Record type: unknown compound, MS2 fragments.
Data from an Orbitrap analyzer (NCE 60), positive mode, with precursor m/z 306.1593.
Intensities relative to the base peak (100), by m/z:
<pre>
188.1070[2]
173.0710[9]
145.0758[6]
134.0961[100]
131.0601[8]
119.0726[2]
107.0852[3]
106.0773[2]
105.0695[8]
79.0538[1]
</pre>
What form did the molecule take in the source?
[M+H]+
Theoretical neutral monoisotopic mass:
305.1528
Can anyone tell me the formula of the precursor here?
C19H20N3O+
Fragment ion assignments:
173.0710 C10H9N2O+, 134.0961 C9H12N+, 105.0695 C8H9+
m/z 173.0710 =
C10H9N2O+
Loss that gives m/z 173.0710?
C9H11N
Give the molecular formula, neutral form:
C19H19N3O
How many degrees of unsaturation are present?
12
Substructure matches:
lactam, benzene ring, imidazole
Canonical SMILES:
Cc1cccc(N2CC(c3nc4ccccc4[nH]3)CC2=O)c1C
What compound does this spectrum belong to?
4-(1H-benzimidazol-2-yl)-1-(2,3-dimethylphenyl)pyrrolidin-2-one
